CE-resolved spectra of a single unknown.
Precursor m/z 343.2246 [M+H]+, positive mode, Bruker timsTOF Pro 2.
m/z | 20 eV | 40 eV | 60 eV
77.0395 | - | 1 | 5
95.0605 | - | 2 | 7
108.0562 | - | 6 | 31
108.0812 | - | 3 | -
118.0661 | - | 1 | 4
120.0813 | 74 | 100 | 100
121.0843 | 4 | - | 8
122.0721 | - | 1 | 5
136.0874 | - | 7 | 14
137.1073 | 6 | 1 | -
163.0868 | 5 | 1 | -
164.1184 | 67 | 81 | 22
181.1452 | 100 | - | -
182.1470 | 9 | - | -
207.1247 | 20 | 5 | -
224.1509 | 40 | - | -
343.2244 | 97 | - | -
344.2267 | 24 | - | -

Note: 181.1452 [C9H17N4+] is the top peak at low CE, replaced by 120.0813 [C8H10N+] once the energy is high.
Assign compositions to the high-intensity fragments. 224.1509 C10H18N5O+; 207.1247 C10H15N4O+; 181.1452 C9H17N4+; 164.1184 C9H14N3+; 136.0874 C7H10N3+; 120.0813 C8H10N+; 108.0562 C5H6N3+. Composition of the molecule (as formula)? C18H26N6O. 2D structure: Cc1cnccc1CCNC(=O)NC1CCCN(c2cnn(C)c2)C1.
